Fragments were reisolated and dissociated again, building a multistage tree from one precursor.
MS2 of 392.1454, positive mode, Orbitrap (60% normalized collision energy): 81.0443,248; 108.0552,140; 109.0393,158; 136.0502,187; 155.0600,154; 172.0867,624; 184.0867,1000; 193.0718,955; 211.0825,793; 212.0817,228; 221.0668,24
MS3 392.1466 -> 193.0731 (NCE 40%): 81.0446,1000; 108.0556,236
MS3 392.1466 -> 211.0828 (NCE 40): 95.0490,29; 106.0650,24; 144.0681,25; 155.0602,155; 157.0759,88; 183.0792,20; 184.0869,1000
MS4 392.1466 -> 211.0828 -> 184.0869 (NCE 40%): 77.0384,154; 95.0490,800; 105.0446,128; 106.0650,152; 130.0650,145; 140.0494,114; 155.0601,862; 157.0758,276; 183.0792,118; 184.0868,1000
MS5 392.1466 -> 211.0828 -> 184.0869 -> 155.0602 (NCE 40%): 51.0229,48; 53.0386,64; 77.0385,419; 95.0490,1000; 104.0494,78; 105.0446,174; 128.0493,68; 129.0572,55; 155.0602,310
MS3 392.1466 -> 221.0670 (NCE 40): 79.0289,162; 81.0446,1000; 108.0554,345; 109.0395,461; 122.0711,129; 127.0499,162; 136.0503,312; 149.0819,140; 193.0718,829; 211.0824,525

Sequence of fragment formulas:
C19H18N7O3+ -(C11H9N3O)-> C8H9N4O2+
C19H18N7O3+ -(C10H9N3)-> C9H9N4O3+
Q: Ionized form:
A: [M+H]+
Q: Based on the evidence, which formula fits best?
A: C19H17N7O3
Q: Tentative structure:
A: Cn1c(=O)c2c(ncn2CC(=O)Nc2ccc(-c3ccccc3)nn2)n(C)c1=O
